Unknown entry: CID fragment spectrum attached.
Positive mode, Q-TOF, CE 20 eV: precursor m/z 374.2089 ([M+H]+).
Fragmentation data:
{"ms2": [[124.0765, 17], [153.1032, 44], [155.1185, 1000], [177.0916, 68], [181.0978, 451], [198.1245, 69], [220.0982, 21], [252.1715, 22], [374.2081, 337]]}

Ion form [M+H]+; neutral M computed as 374.2089 - 1.0073 = 373.2016.
55 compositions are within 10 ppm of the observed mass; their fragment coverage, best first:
C13H27N9O2S +2.1 ppm, 100%
C18H24FN7O -2.7 ppm, 100%
C20H27N3O4 +3.9 ppm, 100%
C15H28ClN7O2 +6.2 ppm, 100%
Candidate C20H27N3O4 preferred (+3.9 ppm, RDBE 9); candidates such as C13H27N9O2S achieve the same coverage only with more heteroatom kinds.
The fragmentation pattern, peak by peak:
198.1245 C9H16N3O2+, loss of C11H12O2
181.0978 C9H13N2O2+, loss of C11H15NO2
177.0916 C11H13O2+, loss of C9H15N3O2
155.1185 C8H15N2O+, loss of C12H13NO3
153.1032 C8H13N2O+, loss of C12H15NO3
Substructures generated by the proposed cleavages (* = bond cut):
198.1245 *NC(=O)N1CCCC2C(=O)N(C)CC21
181.0978 *C(=O)N1CCCC2C(=O)N(C)CC21
177.0916 *CC(C)(C)c1ccc2c(c1)OCO2
155.1185 *N1CCCC2C(=O)N(C)CC21
These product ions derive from N(CC(C)(C)c1ccc2c(c1)OCO2)C(=O)N1CCCC2C(=O)N(C)CC21, molecular formula C20H27N3O4.
